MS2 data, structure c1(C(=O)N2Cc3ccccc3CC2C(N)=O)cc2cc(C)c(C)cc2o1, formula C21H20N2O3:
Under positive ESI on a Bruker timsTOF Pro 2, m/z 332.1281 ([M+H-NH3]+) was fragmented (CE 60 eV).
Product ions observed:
BEGIN PEAKS
{91.054, 185}
{102.045, 31}
{115.055, 422}
{117.071, 1000}
{173.061, 484}
END PEAKS
